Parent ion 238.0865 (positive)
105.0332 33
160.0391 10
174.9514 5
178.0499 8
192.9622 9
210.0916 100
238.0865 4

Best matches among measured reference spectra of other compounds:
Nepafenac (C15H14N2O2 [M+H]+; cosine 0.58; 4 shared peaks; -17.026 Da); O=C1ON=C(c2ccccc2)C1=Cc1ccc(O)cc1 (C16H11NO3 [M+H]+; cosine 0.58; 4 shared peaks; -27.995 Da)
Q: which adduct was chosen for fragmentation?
[M+H-H2O]+
Formula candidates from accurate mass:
C7H15ClFN5O2 (-0.2 ppm), C6H15FN5O3P (+0.5 ppm), C15H13NO3 (+1.0 ppm), C8H13N7OS (-1.7 ppm), C8H19ClN3O2P (-2.2 ppm); 11 CHNOPSFCl formulas within 5 ppm
What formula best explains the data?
C15H13NO3
Signature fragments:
105.0332 = benzoyl
So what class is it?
Benzophenones
Best-matching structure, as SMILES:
c1cccc(C(=O)c2cccc(CC(=O)O)c2N)c1
Name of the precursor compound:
Amfenac
MS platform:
Orbitrap ID-X
Collision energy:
NCE 30%
